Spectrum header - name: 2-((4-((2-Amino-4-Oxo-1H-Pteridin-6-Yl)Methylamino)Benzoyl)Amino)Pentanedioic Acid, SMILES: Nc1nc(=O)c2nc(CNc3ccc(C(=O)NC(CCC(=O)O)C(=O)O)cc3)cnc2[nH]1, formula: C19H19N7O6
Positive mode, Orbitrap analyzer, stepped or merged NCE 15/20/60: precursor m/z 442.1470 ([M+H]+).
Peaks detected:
81.045 3
106.040 3
108.055 19
120.044 51
124.050 3
176.057 73
295.093 100
313.104 8
